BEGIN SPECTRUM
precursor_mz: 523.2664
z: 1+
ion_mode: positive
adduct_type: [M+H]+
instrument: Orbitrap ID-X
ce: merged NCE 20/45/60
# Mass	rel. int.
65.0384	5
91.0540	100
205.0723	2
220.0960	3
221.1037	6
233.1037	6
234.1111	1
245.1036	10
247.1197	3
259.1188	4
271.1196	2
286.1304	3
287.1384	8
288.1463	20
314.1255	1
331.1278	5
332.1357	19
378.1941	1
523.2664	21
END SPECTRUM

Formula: C27H34N6O5
Rdbe: 14
Groups: amide; methoxy; carbamate; benzene ring; piperazine; pyrimidine
Smiles: COc1cc2nc(N3CCN(C(=O)OCc4ccccc4)C(C(=O)NC(C)(C)C)C3)nc(N)c2cc1OC
